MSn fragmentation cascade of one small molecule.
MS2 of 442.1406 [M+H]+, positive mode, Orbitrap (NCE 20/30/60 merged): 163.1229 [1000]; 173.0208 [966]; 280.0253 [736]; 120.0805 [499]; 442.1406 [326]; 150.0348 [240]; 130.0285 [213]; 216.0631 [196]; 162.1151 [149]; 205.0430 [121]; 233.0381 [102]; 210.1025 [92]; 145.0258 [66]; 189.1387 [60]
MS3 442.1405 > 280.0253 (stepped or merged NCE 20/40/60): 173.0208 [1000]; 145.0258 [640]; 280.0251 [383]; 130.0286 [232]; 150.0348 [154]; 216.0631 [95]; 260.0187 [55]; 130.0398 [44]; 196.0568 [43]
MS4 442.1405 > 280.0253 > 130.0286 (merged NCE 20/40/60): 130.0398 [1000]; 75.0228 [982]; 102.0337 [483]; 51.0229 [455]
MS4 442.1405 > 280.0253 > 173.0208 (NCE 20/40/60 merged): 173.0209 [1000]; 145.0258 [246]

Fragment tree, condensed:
C20H23F3N3O3S+ -(C10H14N2)-> C10H9F3NO3S+ -(C2H5F3O2S)-> C8H4NO+
C20H23F3N3O3S+ -(C10H14N2)-> C10H9F3NO3S+ -(C2H5NO2S)-> C8H4F3O+
1. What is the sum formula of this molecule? C20H22F3N3O3S
2. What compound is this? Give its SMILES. O=C(NCCS(=O)(=O)N1CCN(c2ccccc2)CC1)c1ccccc1C(F)(F)F
